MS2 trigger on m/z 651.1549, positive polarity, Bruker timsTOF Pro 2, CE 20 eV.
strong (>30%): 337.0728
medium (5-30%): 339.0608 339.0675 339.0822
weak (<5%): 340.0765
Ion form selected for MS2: [2M+Na]+
What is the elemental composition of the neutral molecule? C17H15ClN2O2
